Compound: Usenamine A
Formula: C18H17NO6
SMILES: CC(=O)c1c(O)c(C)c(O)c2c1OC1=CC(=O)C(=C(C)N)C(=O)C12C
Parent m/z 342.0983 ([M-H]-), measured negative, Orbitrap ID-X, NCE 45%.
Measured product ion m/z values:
+++ (> 30 %): 312.0509 [C16H10NO6-]
++ (5–30 %): 286.0478 [C15H10O6-]	259.0605 [C14H11O5-]	231.0656 [C13H11O4-]	82.0293 [C4H4NO-]
+ (≤ 5 %): 327.0744 [C17H13NO6-]	301.0714	298.1082 [C17H16NO4-]
